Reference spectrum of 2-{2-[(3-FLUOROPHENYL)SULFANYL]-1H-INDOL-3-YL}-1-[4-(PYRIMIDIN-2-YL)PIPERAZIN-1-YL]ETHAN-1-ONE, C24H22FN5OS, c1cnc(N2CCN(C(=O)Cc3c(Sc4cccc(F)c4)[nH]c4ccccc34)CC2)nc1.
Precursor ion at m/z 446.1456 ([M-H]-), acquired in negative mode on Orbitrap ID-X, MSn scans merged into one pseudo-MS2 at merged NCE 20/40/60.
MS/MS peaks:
strong (>30%): 160.0224 [C9H6NS-]
medium (5-30%): 57.9756 108.0567 [C5H6N3-] 116.0506 [C8H6N-] 127.0022 [C6H4FS-] 254.0440 [C15H9FNS-] 282.0390 [C16H9FNOS-] 446.1458 [C24H21FN5OS-]
weak (<5%): 55.0301 159.0148 178.0130 187.0091 188.0168 [C10H6NOS-] 234.0377 [C15H8NS-]
